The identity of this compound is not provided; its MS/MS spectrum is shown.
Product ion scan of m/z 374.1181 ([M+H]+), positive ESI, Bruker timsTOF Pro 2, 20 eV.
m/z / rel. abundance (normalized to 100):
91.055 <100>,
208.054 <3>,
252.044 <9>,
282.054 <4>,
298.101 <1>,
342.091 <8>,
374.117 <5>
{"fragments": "342.091 C17H16N3O3S+; 282.054 C11H12N3O4S+; 91.055 C7H7+", "diagnostic_ions": "91.055 = benzyl/tropylium", "formula": "C18H19N3O4S", "rdbe": "11", "smiles": "COCCN(Cc1ccccc1)C(=O)Cn1nc(-c2cccs2)oc1=O"}
